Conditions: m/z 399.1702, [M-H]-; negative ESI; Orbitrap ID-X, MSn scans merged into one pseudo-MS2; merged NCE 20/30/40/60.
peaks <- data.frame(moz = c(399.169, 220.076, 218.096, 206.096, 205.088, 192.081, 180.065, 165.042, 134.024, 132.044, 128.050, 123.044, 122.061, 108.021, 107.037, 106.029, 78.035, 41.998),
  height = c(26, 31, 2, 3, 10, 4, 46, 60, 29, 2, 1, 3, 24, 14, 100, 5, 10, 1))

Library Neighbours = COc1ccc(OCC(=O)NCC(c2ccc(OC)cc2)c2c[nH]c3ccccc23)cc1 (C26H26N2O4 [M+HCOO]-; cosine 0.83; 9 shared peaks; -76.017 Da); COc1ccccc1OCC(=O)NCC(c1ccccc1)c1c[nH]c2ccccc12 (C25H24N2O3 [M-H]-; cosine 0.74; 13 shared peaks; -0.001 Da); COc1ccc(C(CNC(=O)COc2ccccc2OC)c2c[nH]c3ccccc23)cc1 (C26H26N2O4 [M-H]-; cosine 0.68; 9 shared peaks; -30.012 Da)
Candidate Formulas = C15H30F2N4O2S2 (-0.9 ppm), C17H28N4O5S (-1.4 ppm), C15H22F2N8O3 (-2.0 ppm), C25H24N2O3 (-3.0 ppm); 54 CHNOPSFCl formulas within 5 ppm
Formula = C25H24N2O3
Smiles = COc1ccc(OCC(=O)NCC(c2ccccc2)c2c[nH]c3ccccc23)cc1
